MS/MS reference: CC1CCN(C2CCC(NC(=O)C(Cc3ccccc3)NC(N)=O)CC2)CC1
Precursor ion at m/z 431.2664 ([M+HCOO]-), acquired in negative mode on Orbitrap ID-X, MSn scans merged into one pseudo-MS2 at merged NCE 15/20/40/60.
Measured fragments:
major: 44.9979 / 342.2548 [C21H32N3O-] / 385.2607 [C22H33N4O2-]
moderate: 41.9983 [CNO-] / 91.0552 [C7H7-] / 250.1922 [C14H24N3O-] / 325.2283 [C21H29N2O-] / 431.2664
